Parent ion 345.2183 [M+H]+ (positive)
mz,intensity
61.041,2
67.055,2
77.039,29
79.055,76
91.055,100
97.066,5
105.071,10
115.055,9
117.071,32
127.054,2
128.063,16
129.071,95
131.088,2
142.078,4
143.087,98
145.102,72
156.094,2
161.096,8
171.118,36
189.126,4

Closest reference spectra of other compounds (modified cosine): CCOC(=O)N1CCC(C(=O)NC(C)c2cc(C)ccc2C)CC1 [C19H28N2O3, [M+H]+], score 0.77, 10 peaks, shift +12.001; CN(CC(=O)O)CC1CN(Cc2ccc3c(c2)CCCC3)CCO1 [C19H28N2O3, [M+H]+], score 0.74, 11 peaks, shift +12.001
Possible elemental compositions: C10H29FN8O2S (-2.3 ppm), C20H28N2O3 (+3.0 ppm), C20H28F4 (-4.9 ppm), C25H28O (-8.7 ppm); 26 CHNOPSFCl formulas within 10 ppm
Neutral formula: C20H28N2O3
What's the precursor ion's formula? C20H29N2O3+
Fragment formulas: 143.087 C11H11+; 129.071 C10H9+; 91.055 C7H7+
Identify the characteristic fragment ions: 91.055 = benzyl/tropylium, 77.039 = phenyl
Sum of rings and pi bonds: 8
Structure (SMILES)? O=C(NC1C=CC(CO)C1)NC(CC1CCOCC1)c1ccccc1
MS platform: Bruker timsTOF Pro 2
CE: 40 eV
Collision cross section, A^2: 189.0
